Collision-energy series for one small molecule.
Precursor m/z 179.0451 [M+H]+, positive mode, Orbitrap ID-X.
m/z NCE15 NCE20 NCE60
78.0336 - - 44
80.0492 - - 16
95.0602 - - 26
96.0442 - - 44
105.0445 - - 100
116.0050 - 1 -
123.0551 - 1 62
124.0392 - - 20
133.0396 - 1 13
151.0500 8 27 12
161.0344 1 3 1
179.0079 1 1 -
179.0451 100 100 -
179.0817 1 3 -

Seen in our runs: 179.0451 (C8H7N2O3+) tops the low-energy scan, 105.0445 (C6H5N2+) tops the high-energy scan.
{"fragments": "151.0500 C7H7N2O2+; 133.0396 C7H5N2O+; 124.0392 C6H6NO2+; 123.0551 C6H7N2O+; 105.0445 C6H5N2+; 96.0442 C5H6NO+; 95.0602 C5H7N2+; 80.0492 C5H6N+", "formula": "C8H6N2O3", "smiles": "O=C1Cc2c(C(=O)O)ccnc2N1"}
